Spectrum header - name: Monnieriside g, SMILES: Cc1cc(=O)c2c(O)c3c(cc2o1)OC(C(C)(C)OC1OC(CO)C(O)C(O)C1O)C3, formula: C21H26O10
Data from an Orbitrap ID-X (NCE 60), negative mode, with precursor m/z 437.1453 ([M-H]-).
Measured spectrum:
│ ProductMz │ Abund [%] │ ion │
│ 59.0134 │ 100 │ C2H3O2- │
│ 257.0808 │ 63 │ C15H13O4- │
│ 71.0134 │ 36 │ C3H3O2- │
│ 239.0703 │ 24 │ C15H11O3- │
│ 217.0497 │ 22 │ C12H9O4- │
│ 85.0291 │ 16 │ C4H5O2- │
│ 129.0706 │ 14 │ C10H9- │
│ 83.0134 │ 9 │ C4H3O2- │
│ 173.0602 │ 8 │ C11H9O2- │
│ 55.0185 │ 8 │ C3H3O- │
│ 101.0241 │ 5 │ C4H5O3- │
│ 89.0238 │ 5 │ C3H5O3- │
│ 275.0923 │ 5 │ C15H15O5- │
│ 73.0291 │ 4 │ C3H5O2- │
│ 113.0240 │ 4 │ C5H5O3- │
│ 57.0343 │ 4 │ C3H5O- │
│ 241.0502 │ 4 │ C14H9O4- │
│ 95.0137 │ 4 │ C5H3O2- │
│ 204.0423 │ 3 │ C11H8O4- │
